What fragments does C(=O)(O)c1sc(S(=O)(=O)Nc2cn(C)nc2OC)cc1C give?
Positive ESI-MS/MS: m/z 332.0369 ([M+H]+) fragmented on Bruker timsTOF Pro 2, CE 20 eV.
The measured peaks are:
**LARGE (30-100%)** 126.0668 [C5H8N3O+]	127.0745	332.0378 [C11H14N3O5S2+]
**MEDIUM (5-30%)** 86.0480	95.0243 [C4H3N2O+]	109.0633	112.0510 [C4H6N3O+]	188.9682 [C6H5O3S2+]	204.9629 [C6H5O4S2+]	314.0272 [C11H12N3O4S2+]
